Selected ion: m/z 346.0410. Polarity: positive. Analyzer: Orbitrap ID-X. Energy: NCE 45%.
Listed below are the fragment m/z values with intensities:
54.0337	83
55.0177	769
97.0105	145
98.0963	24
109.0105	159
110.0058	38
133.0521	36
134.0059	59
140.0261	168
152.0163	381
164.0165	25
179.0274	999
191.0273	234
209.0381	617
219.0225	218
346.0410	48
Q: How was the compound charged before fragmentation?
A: [M+H]+
Q: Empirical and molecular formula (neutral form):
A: C16H12ClN3O2S
Q: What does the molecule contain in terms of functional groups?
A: amide; benzene ring; thiophene; pyrimidine; aryl chloride
Q: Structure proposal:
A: O=C(Cn1cnc(-c2cccs2)cc1=O)Nc1ccccc1Cl
